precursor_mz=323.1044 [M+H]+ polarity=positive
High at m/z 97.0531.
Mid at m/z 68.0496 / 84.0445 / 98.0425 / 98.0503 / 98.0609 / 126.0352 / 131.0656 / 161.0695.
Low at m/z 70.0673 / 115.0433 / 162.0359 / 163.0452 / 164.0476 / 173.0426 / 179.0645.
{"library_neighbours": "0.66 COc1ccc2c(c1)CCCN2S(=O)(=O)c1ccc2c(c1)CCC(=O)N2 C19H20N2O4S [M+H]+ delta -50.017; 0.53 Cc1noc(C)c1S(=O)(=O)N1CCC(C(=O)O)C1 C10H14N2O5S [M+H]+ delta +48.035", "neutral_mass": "322.0965", "candidate_formulas": "C19H10N6 (+1.3 ppm), C15H15FN2O5 (+1.9 ppm), C13H15ClN6O2 (+8.1 ppm); 68 CHNOPSFCl formulas within 10 ppm", "formula": "C15H15FN2O5", "precursor_ion": "C15H16FN2O5+", "fragments": "126.0352 C6H5FNO+, 98.0609 C5H8NO+, 97.0531 C5H7NO+, 84.0445 C4H6NO+, 68.0496 C4H6N+", "groups": "carboxylic acid, amide, benzene ring, aryl fluoride", "smiles": "Cc1nc(C)c(C(=O)Nc2ccc(OC(C)C(=O)O)c(F)c2)o1", "name": "2-[4-(2,4-dimethyl-1,3-oxazole-5-amido)-2-fluorophenoxy]propanoic acid", "instrument": "Bruker timsTOF Pro 2", "collision_energy": "60 eV", "ccs": "186.7"}
